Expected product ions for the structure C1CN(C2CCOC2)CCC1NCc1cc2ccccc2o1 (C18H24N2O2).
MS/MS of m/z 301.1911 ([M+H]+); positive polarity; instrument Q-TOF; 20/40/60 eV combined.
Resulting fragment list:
77.039 (7), 103.055 (7), 131.049 (100), 154.123 (9), 301.191 (10)
